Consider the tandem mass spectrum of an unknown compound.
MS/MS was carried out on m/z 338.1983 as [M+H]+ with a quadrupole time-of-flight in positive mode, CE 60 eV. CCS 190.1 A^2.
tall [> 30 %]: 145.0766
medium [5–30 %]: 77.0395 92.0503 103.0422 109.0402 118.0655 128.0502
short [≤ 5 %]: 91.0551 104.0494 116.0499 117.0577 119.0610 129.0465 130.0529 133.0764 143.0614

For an [M+H]+ ion, the uncharged species has mass 338.1983 - 1.0073 = 337.1910 Da.
How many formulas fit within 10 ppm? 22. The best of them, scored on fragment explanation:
C16H24FN5O2 -1.1 ppm, 100%
C19H23N5O +2.3 ppm, 98%
C17H28N3O2P -2.6 ppm, 100%
C16H27N5OS -7.7 ppm, 98%
Tied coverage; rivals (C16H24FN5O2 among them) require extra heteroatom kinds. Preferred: C19H23N5O, +2.3 ppm, RDBE 11.
Peak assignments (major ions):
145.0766 C9H9N2+, loss of C10H15N3O
128.0502 C9H6N+, loss of C10H18N4O
118.0655 C8H8N+, loss of C11H16N4O
109.0402 C5H5N2O+, loss of C14H19N3
77.0395 C6H5+, loss of C13H19N5O; phenyl
Pieces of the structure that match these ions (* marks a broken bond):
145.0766 *Cc1nc2ccccc2n1C
109.0402 *C(=O)c1cc(C)n(*)n1
The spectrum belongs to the C19H23N5O compound Cc1cc(C(=O)NCc2nc3ccccc3n2C)nn1C(C)C1CC1.
